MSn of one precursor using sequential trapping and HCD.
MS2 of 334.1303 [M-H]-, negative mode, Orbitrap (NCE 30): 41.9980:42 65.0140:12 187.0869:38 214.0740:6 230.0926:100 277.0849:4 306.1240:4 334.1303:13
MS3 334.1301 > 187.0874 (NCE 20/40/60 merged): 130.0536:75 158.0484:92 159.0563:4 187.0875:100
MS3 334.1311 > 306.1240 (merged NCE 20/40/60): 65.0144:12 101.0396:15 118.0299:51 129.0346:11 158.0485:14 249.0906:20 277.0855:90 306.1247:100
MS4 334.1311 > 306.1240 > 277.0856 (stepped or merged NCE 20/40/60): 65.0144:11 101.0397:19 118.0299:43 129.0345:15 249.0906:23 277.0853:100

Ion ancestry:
C18H16N5O2- -(C7H5N3O)-> C11H11N2O-
C18H16N5O2- -(N2)-> C18H16N3O2- -(C2H5)-> C16H11N3O2-
{"formula": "C18H17N5O2", "smiles": "CCOc1cccc(-c2cc(C(=O)NN=Cc3cccnc3)[nH]n2)c1"}
